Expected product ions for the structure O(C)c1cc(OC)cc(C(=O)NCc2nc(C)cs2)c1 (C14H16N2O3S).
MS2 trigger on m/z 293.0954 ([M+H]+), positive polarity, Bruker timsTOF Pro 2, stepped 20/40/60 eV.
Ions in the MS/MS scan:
77.038 16 C6H5+
79.018 7
92.026 6 C6H4O+
94.041 5 C6H6O+
107.013 14
107.050 8 C7H7O+
112.022 8 C5H6NS+
122.037 43 C7H6O2+
137.060 29 C8H9O2+
165.055 100 C9H9O3+
276.069 4 C14H14NO3S+
293.096 14 C14H17N2O3S+
CCS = 170.7
